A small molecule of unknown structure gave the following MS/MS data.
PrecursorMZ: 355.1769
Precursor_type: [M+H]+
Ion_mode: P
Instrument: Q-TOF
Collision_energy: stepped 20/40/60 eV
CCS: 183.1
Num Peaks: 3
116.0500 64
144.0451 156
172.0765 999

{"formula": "C19H22N4O3", "smiles": "CCn1cc(C(=O)N2CC(C)OC(c3nnc(C)o3)C2)c2ccccc21"}
